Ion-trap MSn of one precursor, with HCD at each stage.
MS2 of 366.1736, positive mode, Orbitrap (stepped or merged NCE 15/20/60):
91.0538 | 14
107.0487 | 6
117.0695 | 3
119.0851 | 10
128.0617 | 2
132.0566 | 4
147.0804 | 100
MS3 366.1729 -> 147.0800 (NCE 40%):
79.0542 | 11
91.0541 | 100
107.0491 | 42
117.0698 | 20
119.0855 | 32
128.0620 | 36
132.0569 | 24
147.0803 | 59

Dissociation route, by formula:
C19H28NO4S+ -(C9H17NO3S)-> C10H11O+
Q: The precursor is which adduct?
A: [M+H]+
Q: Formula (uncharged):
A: C19H27NO4S
Q: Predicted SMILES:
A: CCOC1CC2(CCN(S(=O)(=O)CCc3ccc4c(c3)CCO4)C2)C1
